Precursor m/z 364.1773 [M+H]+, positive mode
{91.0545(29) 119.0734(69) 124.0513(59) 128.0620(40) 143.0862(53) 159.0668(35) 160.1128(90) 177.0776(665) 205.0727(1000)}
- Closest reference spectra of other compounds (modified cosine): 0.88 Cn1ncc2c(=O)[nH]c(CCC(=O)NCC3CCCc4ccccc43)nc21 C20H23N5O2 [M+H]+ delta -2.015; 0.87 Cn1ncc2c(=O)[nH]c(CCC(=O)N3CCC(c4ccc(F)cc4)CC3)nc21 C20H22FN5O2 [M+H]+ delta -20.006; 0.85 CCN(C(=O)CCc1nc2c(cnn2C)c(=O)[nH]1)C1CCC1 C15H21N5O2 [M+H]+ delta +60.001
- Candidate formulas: C20H21N5O2 (+1.4 ppm), C17H31ClNO3P (-8.2 ppm), C9H27Cl2N9O2 (+9.8 ppm); 58 CHNOPSFCl formulas within 10 ppm
- Neutral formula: C20H21N5O2
- Main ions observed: 205.0727 C9H9N4O2+, 177.0776 C8H9N4O+, 160.1128 C11H14N+, 143.0862 C11H11+, 119.0734 C8H9N+
- Report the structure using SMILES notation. Cn1ncc2c(=O)[nH]c(CCC(=O)N3CC4CC4(c4ccccc4)C3)nc21
- Known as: 1-methyl-6-(3-oxo-3-{1-phenyl-3-azabicyclo[3.1.0]hexan-3-yl}propyl)-1H,4H,5H-pyrazolo[3,4-d]pyrimidin-4-one
- MS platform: Bruker timsTOF Pro 2
- Energy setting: 40 eV
- Collision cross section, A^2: 193.6
